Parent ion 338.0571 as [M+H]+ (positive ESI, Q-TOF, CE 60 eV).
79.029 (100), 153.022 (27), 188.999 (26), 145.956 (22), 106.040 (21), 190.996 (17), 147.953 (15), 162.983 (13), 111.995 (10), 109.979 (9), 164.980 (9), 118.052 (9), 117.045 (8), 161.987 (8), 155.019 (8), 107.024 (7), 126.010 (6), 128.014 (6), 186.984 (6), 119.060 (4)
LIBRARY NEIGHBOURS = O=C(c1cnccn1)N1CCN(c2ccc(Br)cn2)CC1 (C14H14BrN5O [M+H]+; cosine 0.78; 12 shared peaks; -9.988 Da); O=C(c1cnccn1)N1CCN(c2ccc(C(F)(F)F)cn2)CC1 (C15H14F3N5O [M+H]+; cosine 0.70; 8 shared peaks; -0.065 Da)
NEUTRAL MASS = 337.0497
FORMULA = C14H13Cl2N5O
FRAGMENTS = 188.999 C7H7Cl2N2+, 153.022 C7H6ClN2+, 79.029 C4H3N2+
RDBE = 10
NAME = 2-[4-(3,5-dichloropyridin-2-yl)piperazine-1-carbonyl]pyrazine
SMILES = O=C(c1cnccn1)N1CCN(c2ncc(Cl)cc2Cl)CC1
